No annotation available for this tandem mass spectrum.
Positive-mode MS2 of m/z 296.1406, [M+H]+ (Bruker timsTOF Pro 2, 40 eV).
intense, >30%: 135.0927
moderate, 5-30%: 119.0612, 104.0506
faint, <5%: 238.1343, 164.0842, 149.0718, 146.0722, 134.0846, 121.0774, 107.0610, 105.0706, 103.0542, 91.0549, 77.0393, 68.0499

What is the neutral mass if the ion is [M+H]+? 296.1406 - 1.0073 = 295.1333 Da.
Of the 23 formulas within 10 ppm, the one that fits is C17H17N3O2 (+4.2 ppm, RDBE 11).
So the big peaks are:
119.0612 C7H7N2+, loss of C10H11NO2
104.0506 C7H6N+, loss of C10H12N2O2
Possible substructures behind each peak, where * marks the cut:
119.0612 *c1ccnc(C2CC2)n1
The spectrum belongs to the C17H17N3O2 compound O=C(NC1(c2ccccc2)COC1)c1ccnc(C2CC2)n1.
